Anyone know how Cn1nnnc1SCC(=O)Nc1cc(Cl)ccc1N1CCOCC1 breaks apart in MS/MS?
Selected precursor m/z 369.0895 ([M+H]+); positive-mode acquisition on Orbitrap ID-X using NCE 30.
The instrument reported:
masses <- c(180.045, 210.055, 211.063, 222.055, 243.035, 250.077, 253.074, 285.046)
heights <- c(24, 50, 50, 38, 28, 25, 22, 100)
